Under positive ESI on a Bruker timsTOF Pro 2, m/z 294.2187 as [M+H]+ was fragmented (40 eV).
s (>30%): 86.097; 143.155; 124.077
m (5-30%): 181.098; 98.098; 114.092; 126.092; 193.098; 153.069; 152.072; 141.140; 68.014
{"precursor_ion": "C16H28N3O2+", "fragments": "181.098 C9H13N2O2+; 143.155 C8H19N2+; 124.077 C7H10NO+; 98.098 C6H12N+; 86.097 C5H12N+", "formula": "C16H27N3O2", "rdbe": "5", "smiles": "CCC(C)c1cc(C(=O)N2CC(C)N(CC)CC2C)on1"}
